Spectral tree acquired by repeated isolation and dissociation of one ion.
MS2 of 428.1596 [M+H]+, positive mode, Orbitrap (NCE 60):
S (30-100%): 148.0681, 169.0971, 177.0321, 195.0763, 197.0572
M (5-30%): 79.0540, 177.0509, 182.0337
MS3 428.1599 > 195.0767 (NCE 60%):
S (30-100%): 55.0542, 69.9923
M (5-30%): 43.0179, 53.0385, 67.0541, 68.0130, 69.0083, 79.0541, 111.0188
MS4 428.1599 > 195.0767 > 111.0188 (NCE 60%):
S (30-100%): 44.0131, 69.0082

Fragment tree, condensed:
C20H22F4N3O3+ -(C11H11F4N)-> C9H11N2O3+ -(C5H8O)-> C4H3N2O2+
Proposed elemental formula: C20H21F4N3O3. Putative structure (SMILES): O=C(NCC1(c2cc(F)cc(C(F)(F)F)c2)CC1)Nc1cc(C2CCOCC2)on1.
